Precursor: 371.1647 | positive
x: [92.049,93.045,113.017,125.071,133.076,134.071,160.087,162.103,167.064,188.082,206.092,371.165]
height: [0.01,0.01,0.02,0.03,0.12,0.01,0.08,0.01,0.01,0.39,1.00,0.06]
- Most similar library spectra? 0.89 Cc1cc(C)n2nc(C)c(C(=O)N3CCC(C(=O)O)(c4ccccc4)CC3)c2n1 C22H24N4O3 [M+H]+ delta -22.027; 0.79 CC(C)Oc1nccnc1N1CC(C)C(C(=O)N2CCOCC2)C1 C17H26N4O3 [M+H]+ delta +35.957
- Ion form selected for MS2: [M+H]+
- Candidate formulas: C18H22N6OS (-0.4 ppm), C14H25ClF2N4O3 (-2.4 ppm), C20H23ClN4O (+3.7 ppm), C19H23N4O2P (+4.2 ppm); 45 CHNOPSFCl formulas within 5 ppm
- Neutral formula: C18H22N6OS
- Key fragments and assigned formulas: 188.082 C10H10N3O+, 160.087 C9H10N3+
- Proposed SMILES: Cc1cc(C)n2nc(C)c(C(=O)NC3CCN(c4nccs4)CC3)c2n1
- MS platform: Orbitrap ID-X
- Energy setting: stepped or merged NCE 20/30/60
